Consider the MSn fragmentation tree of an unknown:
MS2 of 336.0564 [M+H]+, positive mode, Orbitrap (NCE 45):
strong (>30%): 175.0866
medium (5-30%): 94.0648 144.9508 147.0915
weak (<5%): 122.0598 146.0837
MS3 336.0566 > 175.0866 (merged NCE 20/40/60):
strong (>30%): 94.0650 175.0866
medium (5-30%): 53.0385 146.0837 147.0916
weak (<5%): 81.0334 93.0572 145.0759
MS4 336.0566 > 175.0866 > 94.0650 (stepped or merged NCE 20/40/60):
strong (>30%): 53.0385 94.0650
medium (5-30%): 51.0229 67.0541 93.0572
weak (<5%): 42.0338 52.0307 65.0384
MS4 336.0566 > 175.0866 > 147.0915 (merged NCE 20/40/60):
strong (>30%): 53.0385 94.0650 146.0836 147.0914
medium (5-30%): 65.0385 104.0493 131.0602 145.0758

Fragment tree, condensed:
C15H15ClN3O2S+ -(C5H4ClNOS)-> C10H11N2O+ -(C4H3NO)-> C6H8N+
C15H15ClN3O2S+ -(C5H4ClNOS)-> C10H11N2O+ -(CO)-> C9H11N2+
Q: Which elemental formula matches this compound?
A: C15H14ClN3O2S
Q: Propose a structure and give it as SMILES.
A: Cn1cc(-c2ccco2)nc1CCNC(=O)c1ccc(Cl)s1
